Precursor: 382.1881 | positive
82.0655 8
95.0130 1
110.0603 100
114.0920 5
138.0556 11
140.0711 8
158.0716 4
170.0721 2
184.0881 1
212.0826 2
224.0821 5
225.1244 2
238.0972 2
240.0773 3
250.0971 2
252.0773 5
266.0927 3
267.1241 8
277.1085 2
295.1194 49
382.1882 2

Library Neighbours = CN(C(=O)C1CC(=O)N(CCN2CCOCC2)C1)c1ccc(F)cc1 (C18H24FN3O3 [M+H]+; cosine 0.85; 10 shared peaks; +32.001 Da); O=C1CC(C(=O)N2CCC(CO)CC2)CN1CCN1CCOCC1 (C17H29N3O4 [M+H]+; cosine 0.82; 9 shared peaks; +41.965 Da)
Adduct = [M+H]+
Formula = C20H23N5O3
Fragments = 295.1194 C16H15N4O2+, 267.1241 C15H15N4O+, 252.0773 C14H10N3O2+, 224.0821 C13H10N3O+, 140.0711 C7H10NO2+, 138.0556 C7H8NO2+, 110.0603 C6H8NO+, 82.0655 C5H8N+
Smiles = O=C1CC(c2nc(-c3cccc4[nH]ccc34)no2)CN1CCN1CCOCC1
Name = 4-[3-(1H-indol-4-yl)-1,2,4-oxadiazol-5-yl]-1-[2-(morpholin-4-yl)ethyl]pyrrolidin-2-one
Instrument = Bruker timsTOF Pro 2
Collision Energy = 40 eV
Ccs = 184.3
